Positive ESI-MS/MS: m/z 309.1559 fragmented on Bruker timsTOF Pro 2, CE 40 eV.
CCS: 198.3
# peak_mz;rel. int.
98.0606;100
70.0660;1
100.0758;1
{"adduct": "[M+H]+", "neutral_mass": "308.1485", "formula": "C14H20N4O4", "name": "(5R)-1-methyl-5-[(2R,3S)-2-methyl-3-(3-methyl-1,2,4-oxadiazol-5-yl)morpholine-4-carbonyl]pyrrolidin-2-one", "smiles": "o1nc(C)nc1C1C(C)OCCN1C(=O)C1CCC(=O)N1C"}
